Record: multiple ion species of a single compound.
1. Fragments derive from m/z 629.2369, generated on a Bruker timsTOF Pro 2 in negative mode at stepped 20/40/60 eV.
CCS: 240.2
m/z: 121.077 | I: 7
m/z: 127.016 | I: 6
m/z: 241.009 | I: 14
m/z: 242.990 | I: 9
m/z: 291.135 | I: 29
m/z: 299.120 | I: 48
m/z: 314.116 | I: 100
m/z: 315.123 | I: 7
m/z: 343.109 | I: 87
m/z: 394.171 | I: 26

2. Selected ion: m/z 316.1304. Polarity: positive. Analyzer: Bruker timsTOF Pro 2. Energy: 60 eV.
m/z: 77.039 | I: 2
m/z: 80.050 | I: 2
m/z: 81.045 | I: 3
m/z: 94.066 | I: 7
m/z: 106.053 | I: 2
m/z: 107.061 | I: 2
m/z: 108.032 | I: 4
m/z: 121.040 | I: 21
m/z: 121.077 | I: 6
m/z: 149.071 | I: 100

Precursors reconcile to 315.1221 from 629.2369 as [2M-H]-; 315.1231 from 316.1304 as [M+H]+.
What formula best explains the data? C16H17N3O4. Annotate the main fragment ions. from the [2M-H]- precursor, 314.116 C16H16N3O4-; 121.077 C7H9N2-. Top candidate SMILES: COc1cc(NC(=O)c2cnn3c2CCCC3)ccc1C(=O)O.
